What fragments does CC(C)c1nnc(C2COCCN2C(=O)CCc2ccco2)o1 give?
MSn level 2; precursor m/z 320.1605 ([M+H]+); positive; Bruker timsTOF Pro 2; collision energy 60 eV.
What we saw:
81.034   45
86.060   100
113.072   32
CCS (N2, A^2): 169.1
